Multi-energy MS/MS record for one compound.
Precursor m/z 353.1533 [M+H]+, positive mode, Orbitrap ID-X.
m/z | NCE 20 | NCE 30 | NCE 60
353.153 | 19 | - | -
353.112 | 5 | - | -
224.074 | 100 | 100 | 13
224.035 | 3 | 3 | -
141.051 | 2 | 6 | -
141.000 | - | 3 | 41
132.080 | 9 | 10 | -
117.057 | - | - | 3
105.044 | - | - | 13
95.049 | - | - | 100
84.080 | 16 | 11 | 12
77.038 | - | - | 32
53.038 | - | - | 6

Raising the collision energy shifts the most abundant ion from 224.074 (C11H14NO2S+) to 95.049 (C6H7O+).
Q: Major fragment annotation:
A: 224.074 C11H14NO2S+, 141.000 C6H5O2S+, 132.080 C9H10N+, 105.044 C6H5N2+, 95.049 C6H7O+, 84.080 C5H10N+, 77.038 C6H5+
Q: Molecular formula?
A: C17H24N2O4S
Q: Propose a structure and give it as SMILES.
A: O=C(NCC1CCCO1)C1CCCCN1S(=O)(=O)c1ccccc1
